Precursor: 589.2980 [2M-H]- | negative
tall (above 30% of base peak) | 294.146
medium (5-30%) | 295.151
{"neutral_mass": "295.1532", "formula": "C14H21N3O4", "precursor_ion": "C28H41N6O8-", "fragments": "294.146 C14H20N3O4-", "instrument": "Bruker timsTOF Pro 2", "collision_energy": "20 eV", "ccs": "236.6"}
